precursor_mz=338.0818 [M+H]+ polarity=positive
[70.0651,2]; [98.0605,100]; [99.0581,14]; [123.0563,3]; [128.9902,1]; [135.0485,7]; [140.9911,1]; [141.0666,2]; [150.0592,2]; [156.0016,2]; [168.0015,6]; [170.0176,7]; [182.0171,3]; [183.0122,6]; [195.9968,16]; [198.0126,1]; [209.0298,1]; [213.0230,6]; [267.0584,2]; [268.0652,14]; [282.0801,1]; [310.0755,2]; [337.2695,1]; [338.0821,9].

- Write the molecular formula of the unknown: C14H13ClFN5O2
- Determine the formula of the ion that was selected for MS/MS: C14H14ClFN5O2+
- Which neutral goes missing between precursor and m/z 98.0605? C9H6ClFN4O
- Suggested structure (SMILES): CN1CC(NC(=O)c2cn(-c3cccc(Cl)c3F)nn2)CC1=O
- Which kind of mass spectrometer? Bruker timsTOF Pro 2
- Which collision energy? 20/40/60 eV combined
- CCS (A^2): 182.4
